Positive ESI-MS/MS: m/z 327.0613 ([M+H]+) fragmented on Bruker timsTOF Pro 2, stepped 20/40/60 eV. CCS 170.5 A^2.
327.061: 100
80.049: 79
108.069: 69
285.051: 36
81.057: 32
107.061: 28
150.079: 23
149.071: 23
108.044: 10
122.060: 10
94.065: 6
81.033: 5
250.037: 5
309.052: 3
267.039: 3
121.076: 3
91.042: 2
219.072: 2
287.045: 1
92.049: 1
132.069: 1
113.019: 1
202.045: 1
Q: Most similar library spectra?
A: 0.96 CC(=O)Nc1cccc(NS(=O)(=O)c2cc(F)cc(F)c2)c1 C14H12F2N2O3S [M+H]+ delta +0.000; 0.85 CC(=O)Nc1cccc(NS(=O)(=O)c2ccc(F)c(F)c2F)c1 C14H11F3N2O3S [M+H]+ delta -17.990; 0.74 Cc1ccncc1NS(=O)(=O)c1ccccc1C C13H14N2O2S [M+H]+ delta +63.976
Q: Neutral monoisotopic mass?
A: 326.0537
Q: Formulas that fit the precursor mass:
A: C14H12F2N2O3S (+1.1 ppm), C12H9F3N6S (-6.5 ppm), C10H8F2N8OS (+9.3 ppm); 102 CHNOPSFCl formulas within 10 ppm
Q: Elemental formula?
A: C14H12F2N2O3S
Q: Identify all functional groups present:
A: amide, aniline nitrogen, sulfonamide, benzene ring, aryl fluoride
Q: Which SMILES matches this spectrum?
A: CC(=O)Nc1cccc(NS(=O)(=O)c2ccc(F)c(F)c2)c1
